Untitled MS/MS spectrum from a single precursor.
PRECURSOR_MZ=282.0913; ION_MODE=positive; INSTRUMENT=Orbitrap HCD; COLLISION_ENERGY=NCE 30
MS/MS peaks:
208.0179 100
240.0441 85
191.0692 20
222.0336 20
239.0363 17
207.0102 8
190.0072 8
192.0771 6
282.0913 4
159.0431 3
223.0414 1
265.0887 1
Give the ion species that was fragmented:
[M+H]+
Write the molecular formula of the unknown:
C12H15N3O3S
Name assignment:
Ricobendazole
Structure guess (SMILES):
O(C)C(=O)Nc1nc2ccc([S+]([O-])CCC)cc2[nH]1
